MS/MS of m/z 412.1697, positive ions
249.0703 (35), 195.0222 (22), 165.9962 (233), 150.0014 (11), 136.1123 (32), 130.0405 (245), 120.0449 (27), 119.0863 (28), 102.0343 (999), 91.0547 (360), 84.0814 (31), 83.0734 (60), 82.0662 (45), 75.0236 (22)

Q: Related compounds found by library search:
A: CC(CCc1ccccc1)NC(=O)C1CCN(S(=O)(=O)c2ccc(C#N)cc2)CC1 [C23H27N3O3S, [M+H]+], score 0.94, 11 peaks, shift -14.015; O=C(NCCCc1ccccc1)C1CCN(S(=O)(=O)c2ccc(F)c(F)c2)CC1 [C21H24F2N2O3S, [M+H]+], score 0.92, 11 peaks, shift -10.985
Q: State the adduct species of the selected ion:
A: [M+H]+
Q: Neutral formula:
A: C22H25N3O3S
Q: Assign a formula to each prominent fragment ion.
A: 165.9962 C7H4NO2S+; 102.0343 C7H4N+; 91.0547 C7H7+; 83.0734 C5H9N+; 82.0662 C5H8N+
Q: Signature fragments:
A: 91.0547 = benzyl/tropylium, 84.0814 = tetrahydropyridinium (piperidine type)
Q: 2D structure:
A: N#Cc1ccc(S(=O)(=O)N2CCC(C(=O)NCCCc3ccccc3)CC2)cc1
Q: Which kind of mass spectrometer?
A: Bruker timsTOF Pro 2
Q: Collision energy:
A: 60 eV
Q: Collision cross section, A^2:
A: 198.7
